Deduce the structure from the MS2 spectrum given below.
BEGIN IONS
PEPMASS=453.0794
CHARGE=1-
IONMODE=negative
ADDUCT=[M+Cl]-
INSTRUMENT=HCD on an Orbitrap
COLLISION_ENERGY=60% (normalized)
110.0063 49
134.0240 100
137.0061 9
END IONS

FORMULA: C22H18N4O3S
RDBE: 16
GROUPS: amide, thioether, benzene ring, pyridine
SMILES: n1nc(-c2ccccc2)oc1COc1ccc(NC(=O)CSc2ccncc2)cc1
NAME: N-{4-[(5-PHENYL-1,3,4-OXADIAZOL-2-YL)METHOXY]PHENYL}-2-(PYRIDIN-4-YLSULFANYL)ACETAMIDE
